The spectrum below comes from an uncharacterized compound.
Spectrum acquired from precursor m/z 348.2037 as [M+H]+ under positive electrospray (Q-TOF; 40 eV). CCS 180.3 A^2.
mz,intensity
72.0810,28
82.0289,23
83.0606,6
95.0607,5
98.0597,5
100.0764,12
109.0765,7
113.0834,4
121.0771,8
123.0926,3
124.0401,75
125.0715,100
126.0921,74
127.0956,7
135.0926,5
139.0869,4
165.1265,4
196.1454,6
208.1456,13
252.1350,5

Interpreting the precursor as [M+H]+ gives M = 348.2037 - 1.0073, i.e. 347.1964 Da.
Formula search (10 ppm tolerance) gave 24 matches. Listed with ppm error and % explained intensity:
C14H26FN5O4 -1.3 ppm, 97%
C17H25N5O3 +2.0 ppm, 98%
C12H26ClN9O +4.4 ppm, 98%
C11H26N9O2P +4.9 ppm, 98%
Candidate C17H25N5O3 preferred (+2.0 ppm, RDBE 8); candidates such as C12H26ClN9O achieve the same coverage only with more heteroatom kinds.
Which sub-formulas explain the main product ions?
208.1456 C11H18N3O+, loss of C6H8N2O2
126.0921 C7H12NO+, loss of C10H14N4O2
125.0715 C6H9N2O+, loss of C11H17N3O2
124.0401 C6H6NO2+, loss of C11H20N4O
121.0771 C7H9N2+, loss of C10H17N3O3
109.0765 C6H9N2+, loss of C11H17N3O3
100.0764 C5H10NO+, loss of C12H16N4O2; methylene-morpholinium
82.0289 C4H4NO+, loss of C13H22N4O2
72.0810 C4H10N+, loss of C13H16N4O3
Q: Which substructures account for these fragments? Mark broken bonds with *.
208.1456 *CC1OCCN(CC)C1c1ccnn1C
126.0921 *CC1OCCN(CC)C1*
124.0401 *C(=O)c1c(C)noc1C
72.0810 *CCN(*)CC
All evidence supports C17H25N5O3 with the connectivity CCN1CCOC(CNC(=O)c2c(C)noc2C)C1c1ccnn1C.
